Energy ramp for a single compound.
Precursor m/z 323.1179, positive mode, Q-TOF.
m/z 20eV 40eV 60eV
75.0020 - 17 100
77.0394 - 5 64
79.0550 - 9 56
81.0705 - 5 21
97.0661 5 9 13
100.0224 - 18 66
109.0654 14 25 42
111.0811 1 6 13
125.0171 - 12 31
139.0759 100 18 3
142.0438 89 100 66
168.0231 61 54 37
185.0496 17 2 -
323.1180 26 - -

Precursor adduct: [M+H]+
Which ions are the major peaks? 185.0496 C6H9N4OS+; 168.0231 C6H6N3OS+; 142.0438 C5H8N3S+; 139.0759 C8H11O2+; 125.0171 C5H5N2S+; 111.0811 C7H11O+; 109.0654 C7H9O+; 97.0661 C6H9O+
Provide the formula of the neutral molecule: C14H18N4O3S
Structure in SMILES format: COCC(NC(=O)Nc1nnc(C2CC2)s1)c1ccc(C)o1
